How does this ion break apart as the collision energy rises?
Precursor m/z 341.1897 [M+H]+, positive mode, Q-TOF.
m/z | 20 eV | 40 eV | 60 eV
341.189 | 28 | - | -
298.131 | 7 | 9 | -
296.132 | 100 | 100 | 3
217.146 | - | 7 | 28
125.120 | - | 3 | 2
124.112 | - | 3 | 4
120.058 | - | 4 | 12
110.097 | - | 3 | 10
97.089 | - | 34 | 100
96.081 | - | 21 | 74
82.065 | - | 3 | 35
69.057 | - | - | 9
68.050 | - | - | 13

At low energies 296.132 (C15H22NO3S+) dominates the spectrum; 97.089 (C6H11N+) does so at high energies.
formula: C17H28N2O3S
smiles: CN(C)CC1CCN(CCOc2cccc(S(C)(=O)=O)c2)CC1
